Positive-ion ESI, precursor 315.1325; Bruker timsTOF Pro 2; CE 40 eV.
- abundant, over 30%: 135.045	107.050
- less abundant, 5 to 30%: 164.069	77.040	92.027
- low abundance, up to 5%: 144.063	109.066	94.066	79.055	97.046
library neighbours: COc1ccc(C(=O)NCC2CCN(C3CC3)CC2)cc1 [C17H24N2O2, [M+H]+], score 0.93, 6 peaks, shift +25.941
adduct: [M+H]+
neutral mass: 314.1242
candidate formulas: C15H17F3N2O2 (+3.2 ppm), C13H28ClO2PS (+5.1 ppm), C11H24FN2O3PS (+7.3 ppm); 48 CHNOPSFCl formulas within 10 ppm
formula: C15H17F3N2O2
diagnostic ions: 135.045 = methylenedioxybenzyl or methoxybenzoyl
smiles: COc1cccc(C(=O)NCC23CNCC2(C(F)(F)F)C3)c1
name: rac-3-methoxy-N-{[(1R,5S)-5-(trifluoromethyl)-3-azabicyclo[3.1.0]hexan-1-yl]methyl}benzamide
